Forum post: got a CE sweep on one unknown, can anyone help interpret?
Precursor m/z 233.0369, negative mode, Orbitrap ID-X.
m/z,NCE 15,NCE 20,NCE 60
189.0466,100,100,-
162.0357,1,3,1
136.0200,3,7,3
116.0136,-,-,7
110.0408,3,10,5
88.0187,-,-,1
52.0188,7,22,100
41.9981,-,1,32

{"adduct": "[M-H]-", "fragments": "189.0466 C10H6FN2O-; 41.9981 CNO-", "formula": "C11H7FN2O3", "name": "1-(4-fluorophenyl)-6-oxo-1,6-dihydropyridazine-3-carboxylic acid", "smiles": "OC(=O)c1ccc(=O)n(-c2ccc(F)cc2)n1"}
